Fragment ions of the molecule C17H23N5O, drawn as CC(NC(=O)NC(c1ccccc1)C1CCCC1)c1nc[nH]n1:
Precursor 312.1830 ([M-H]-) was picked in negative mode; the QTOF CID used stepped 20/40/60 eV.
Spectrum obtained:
**dominant (> 30 %)** 111.068
**intermediate (5–30 %)** 94.041 68.026
